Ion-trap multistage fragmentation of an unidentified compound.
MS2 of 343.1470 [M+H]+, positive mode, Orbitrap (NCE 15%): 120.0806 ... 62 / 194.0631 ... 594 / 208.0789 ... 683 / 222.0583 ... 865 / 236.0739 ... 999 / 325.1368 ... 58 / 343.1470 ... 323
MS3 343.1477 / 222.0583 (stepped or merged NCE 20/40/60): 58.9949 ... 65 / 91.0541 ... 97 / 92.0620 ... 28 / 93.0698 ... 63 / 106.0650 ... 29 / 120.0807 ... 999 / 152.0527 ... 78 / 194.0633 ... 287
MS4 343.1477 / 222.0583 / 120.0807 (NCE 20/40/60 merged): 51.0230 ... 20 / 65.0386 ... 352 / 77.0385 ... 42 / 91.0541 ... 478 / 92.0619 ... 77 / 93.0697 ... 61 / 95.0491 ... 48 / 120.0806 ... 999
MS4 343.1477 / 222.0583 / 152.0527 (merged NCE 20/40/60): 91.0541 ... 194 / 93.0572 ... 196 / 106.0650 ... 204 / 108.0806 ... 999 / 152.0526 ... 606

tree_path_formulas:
C19H23N2O2S+, minus C8H11N gives C11H12NO2S+, minus C3H2O2S gives C8H10N+
C19H23N2O2S+, minus C8H11N gives C11H12NO2S+, minus C3H2O2 gives C8H10NS+
FORMULA: C19H22N2O2S
SMILES: CCc1ccccc1NC(=O)CSCC(=O)Nc1ccc(C)cc1
